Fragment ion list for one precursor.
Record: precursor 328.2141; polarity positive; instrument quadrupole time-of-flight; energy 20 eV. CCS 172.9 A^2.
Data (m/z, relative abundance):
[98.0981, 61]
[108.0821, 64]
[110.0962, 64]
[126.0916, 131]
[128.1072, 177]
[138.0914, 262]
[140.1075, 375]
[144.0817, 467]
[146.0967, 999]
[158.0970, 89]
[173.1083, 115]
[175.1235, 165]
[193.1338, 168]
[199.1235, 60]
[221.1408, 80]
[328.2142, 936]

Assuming [M+H]+, what neutral mass results? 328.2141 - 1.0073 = 327.2068 Da.
Only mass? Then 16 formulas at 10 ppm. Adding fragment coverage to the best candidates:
C15H26FN5O2 -0.7 ppm, 76%
C16H30N3O2P -2.3 ppm, 76%
C18H25N5O +2.8 ppm, 98%
C17H30ClN3O -2.8 ppm, 40%
C15H29N5OS -7.5 ppm, 76%
With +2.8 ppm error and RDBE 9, C18H25N5O fits the fragments better than the alternatives.
Reading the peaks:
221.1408 C11H17N4O+, loss of C7H9N
140.1075 C8H14NO+, loss of C10H12N4
138.0914 C8H12NO+, loss of C10H14N4
128.1072 C7H14NO+, loss of C11H12N4
126.0916 C7H12NO+, loss of C11H14N4
110.0962 C7H12N+, loss of C11H14N4O
108.0821 C7H10N+, loss of C11H16N4O
98.0981 C6H12N+, loss of C12H14N4O
Substructure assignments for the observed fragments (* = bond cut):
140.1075 *CC1CN(C2CC2)CCO1
138.0914 *CC1CN(C2CC2)CCO1
128.1072 *C1CN(C2CC2)CCO1
126.0916 *C1CN(C2CC2)CCO1
The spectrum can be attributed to [(4-cyclopropylmorpholin-2-yl)methyl]({[1-(2-methylphenyl)-1H-1,2,3-triazol-4-yl]methyl})amine, C18H25N5O, Cc1ccccc1-n1cc(CNCC2CN(C3CC3)CCO2)nn1.
